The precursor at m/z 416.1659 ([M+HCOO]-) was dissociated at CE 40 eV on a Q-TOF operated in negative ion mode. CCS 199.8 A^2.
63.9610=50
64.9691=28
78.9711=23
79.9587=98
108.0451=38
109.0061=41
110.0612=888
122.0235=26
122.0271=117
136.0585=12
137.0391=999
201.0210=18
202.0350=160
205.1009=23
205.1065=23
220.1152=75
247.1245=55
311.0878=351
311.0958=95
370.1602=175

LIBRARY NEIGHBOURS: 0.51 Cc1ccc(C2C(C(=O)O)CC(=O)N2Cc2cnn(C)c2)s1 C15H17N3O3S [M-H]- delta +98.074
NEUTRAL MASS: 371.1679
CANDIDATE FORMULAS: C17H26FN3O3S (-0.5 ppm), C10H26FN9OS2 (-2.4 ppm), C16H31ClFNO3S (-5.5 ppm), C20H22FN3O3 (+8.6 ppm), C16H21N9S (+9.8 ppm); 69 CHNOPSFCl formulas within 10 ppm
FORMULA: C17H26FN3O3S
SMILES: CCN(C)S(=O)(=O)N1CCC(C(=O)NCc2ccc(C)c(F)c2)CC1
NAME: 1-[ethyl(methyl)sulfamoyl]-N-[(3-fluoro-4-methylphenyl)methyl]piperidine-4-carboxamide
